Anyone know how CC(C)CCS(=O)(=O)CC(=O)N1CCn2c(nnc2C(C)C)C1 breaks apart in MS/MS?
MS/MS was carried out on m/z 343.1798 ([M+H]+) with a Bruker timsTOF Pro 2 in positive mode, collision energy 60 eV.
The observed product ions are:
mz,intensity
96.056,7
97.064,2
110.072,2
111.080,2
112.087,7
122.072,3
123.077,6
124.087,7
125.095,11
138.103,41
148.087,2
150.095,3
151.099,2
165.114,100
193.109,2
